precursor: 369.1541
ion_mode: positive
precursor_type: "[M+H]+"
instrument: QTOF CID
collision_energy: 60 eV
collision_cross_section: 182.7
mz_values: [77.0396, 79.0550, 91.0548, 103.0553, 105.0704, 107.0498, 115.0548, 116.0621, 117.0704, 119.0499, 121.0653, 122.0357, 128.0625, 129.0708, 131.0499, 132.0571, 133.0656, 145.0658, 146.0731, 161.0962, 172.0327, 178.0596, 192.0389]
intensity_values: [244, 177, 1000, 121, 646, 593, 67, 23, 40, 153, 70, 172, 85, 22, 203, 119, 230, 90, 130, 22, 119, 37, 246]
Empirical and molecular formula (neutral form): C17H19F3N4O2
Can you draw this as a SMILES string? O=C(NCc1ccccc1OC1CCC1)Nc1ccn(CC(F)(F)F)n1
